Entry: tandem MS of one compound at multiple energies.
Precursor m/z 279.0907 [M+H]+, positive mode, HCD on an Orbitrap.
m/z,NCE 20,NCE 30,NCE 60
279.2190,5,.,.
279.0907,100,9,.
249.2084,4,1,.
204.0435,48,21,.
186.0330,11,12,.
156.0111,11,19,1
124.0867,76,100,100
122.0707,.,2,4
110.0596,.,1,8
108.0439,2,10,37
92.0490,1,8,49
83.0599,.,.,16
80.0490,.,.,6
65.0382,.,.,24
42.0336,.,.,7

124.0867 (C6H10N3+) becomes the base peak at high energy, while 279.0907 (C12H15N4O2S+) holds that role at low energy.
- Key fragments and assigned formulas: 186.0330 C6H8N3O2S+; 156.0111 C6H6NO2S+; 124.0867 C6H10N3+; 92.0490 C6H6N+
- Molecular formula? C12H14N4O2S
- Predicted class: Benzenoids > Benzene and substituted derivatives > Benzenesulfonamides
- SMILES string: c1(NS(=O)(=O)c2ccc(N)cc2)cc(C)nc(C)n1
- Name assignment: Sulfisomidine
